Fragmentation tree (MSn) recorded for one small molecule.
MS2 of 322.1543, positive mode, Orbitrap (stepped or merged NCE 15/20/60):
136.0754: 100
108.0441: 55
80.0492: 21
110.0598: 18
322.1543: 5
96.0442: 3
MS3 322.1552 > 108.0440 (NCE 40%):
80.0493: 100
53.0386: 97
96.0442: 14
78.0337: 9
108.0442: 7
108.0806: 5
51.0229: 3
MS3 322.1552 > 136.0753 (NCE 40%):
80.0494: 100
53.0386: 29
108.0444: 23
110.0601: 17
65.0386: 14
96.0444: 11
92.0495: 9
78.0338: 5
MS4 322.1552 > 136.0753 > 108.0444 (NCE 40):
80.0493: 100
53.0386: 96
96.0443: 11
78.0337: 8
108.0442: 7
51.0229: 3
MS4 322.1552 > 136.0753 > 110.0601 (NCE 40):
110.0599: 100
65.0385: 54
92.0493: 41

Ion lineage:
C19H20N3O2+ -(C13H14N2O)-> C6H6NO+
C19H20N3O2+ -(C11H10N2O)-> C8H10NO+ -(C2H4)-> C6H6NO+
C19H20N3O2+ -(C11H10N2O)-> C8H10NO+ -(C2H2)-> C6H8NO+
Q: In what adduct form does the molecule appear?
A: [M+H]+
Q: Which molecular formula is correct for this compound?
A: C19H19N3O2
Q: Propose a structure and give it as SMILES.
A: CCOc1ncccc1CN(C)C(=O)c1ccc2ccccc2n1
Q: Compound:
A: N-[(2-ETHOXYPYRIDIN-3-YL)METHYL]-N-METHYLQUINOLINE-2-CARBOXAMIDE
